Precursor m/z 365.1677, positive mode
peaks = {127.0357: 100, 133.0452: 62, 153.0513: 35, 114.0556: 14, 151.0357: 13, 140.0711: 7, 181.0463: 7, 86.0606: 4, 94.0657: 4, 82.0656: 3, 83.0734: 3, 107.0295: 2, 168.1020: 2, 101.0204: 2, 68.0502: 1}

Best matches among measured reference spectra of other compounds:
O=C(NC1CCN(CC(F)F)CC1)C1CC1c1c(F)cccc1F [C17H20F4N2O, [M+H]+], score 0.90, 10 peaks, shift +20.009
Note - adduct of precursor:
[M+H]+
Formula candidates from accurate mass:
C13H28Cl2F2N4O (-1.1 ppm), C19H22F2N2O3 (+1.6 ppm), C11H27ClF2N6OS (-5.3 ppm), C24H22F2O (-9.5 ppm); 76 CHNOPSFCl formulas within 10 ppm
State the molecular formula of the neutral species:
C19H22F2N2O3
Elucidated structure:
O=C(NC1CCN(C2CCOC2=O)CC1)C1CC1c1c(F)cccc1F
Name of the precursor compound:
2-(2,6-difluorophenyl)-N-[1-(2-oxooxolan-3-yl)piperidin-4-yl]cyclopropane-1-carboxamide
Instrument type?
Bruker timsTOF Pro 2
Which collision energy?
60 eV
CCS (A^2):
187.3
